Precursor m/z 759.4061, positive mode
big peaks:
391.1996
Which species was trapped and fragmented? [2M+Na]+. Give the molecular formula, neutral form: C22H28N2O3. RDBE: 10. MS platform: Bruker timsTOF Pro 2. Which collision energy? 20 eV. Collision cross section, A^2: 274.1.
